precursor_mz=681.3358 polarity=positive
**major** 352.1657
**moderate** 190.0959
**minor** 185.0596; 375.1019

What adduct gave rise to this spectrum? [2M+Na]+
Formula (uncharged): C18H23N3O3
Proposed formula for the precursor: C36H46N6NaO6+
Main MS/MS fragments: 190.0959 C8H13N3NaO+
Resolved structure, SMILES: CCC(NC(=O)c1cnn(C(C)C)c1C)(C(=O)O)c1ccccc1
Which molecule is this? 2-{[5-methyl-1-(propan-2-yl)-1H-pyrazol-4-yl]formamido}-2-phenylbutanoic acid
Instrument: Bruker timsTOF Pro 2
Which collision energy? 40 eV
CCS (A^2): 262.9
